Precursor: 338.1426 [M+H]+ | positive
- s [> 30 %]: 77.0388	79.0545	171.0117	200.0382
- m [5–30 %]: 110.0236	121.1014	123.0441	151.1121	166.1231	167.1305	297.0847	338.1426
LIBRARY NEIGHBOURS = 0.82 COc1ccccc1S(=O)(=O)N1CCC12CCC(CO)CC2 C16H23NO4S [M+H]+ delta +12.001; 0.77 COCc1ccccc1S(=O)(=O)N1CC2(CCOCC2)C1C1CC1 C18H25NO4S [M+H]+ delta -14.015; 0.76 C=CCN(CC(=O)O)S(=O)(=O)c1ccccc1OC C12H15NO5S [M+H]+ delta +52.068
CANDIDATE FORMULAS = C15H17F2N5O2 (+0.9 ppm), C17H23NO4S (+1.6 ppm), C14H24FNO5S (-1.8 ppm), C10H20F5N5S (-1.9 ppm), C13H22F2N3O3P (-4.0 ppm); 51 CHNOPSFCl formulas within 10 ppm
FORMULA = C17H23NO4S
GROUPS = methoxy, sulfonamide, benzene ring
SMILES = COc1ccccc1S(=O)(=O)N1CC2(CCOCC2)C1C1CC1
INSTRUMENT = Bruker timsTOF Pro 2
COLLISION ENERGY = 20/40/60 eV combined
CCS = 172.5
